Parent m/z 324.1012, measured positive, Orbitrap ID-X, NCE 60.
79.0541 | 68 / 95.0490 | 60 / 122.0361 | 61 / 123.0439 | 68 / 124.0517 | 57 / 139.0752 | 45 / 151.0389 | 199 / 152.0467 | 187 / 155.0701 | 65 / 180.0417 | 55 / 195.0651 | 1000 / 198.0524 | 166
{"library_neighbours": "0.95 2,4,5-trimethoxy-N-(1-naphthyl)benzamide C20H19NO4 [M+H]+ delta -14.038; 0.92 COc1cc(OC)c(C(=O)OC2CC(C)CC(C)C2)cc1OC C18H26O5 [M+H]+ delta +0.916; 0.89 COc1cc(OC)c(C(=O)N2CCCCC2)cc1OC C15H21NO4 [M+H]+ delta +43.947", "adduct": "[M+H]+", "formula": "C14H17N3O4S", "smiles": "CCc1nnc(NC(=O)c2cc(OC)c(OC)cc2OC)s1"}
